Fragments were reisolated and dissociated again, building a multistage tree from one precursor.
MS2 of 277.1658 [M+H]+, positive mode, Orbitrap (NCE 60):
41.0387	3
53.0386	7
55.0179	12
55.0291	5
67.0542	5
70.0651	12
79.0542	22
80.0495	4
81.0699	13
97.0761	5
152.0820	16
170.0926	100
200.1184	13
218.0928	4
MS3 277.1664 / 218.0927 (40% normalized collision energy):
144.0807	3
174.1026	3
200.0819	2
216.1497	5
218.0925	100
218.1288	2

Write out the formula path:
C14H21N4O2+, minus C3H9N gives C11H12N3O2+
FORMULA	C14H20N4O2
SMILES	CC#CCCCC(=O)Nc1c(C(N)=O)n[nH]c1C(C)C
